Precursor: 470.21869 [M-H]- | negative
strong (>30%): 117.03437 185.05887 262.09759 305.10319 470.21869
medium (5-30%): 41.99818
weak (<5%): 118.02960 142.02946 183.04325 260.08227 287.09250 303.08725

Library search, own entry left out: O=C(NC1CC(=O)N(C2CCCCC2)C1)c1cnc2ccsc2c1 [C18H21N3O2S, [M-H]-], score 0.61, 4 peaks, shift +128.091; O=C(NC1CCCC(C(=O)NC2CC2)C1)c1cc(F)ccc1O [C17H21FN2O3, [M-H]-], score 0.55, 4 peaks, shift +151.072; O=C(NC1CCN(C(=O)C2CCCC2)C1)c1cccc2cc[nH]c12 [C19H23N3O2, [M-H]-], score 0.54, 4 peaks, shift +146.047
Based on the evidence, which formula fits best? C27H29N5O3
What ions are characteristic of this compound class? 41.99818 = cyanate
Identify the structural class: Benzenoids > Benzene and substituted derivatives > Diphenylethers
What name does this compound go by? Zanubrutinib
Give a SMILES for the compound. C=CC(=O)N1CCC(C2CCNc3c(C(N)=O)c(-c4ccc(Oc5ccccc5)cc4)nn32)CC1
MS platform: Orbitrap ID-X, MSn scans merged into one pseudo-MS2
Collision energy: stepped or merged NCE 20/40/45/60
